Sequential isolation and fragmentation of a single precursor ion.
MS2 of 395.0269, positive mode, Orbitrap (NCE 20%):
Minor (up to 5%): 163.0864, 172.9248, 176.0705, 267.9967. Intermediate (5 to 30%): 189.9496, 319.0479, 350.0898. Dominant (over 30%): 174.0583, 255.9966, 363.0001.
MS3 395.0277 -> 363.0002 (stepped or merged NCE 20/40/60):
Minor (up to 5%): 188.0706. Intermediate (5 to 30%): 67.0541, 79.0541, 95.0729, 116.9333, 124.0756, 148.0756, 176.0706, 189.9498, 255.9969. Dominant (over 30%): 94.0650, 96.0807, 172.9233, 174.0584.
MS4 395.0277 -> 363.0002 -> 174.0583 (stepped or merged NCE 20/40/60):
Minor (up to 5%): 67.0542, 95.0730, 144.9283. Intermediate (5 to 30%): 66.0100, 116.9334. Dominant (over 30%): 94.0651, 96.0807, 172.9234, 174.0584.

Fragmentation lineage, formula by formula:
C13H20BrN2O5S+ -(CH4O)-> C12H16BrN2O4S+ -(C5H4BrNO2)-> C7H12NO2S+
- Give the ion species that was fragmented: [M+H]+
- What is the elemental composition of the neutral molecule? C13H19BrN2O5S
- Structure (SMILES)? c1cc(Br)oc1C(=O)NCC1(OC)CCN(S(C)(=O)=O)CC1
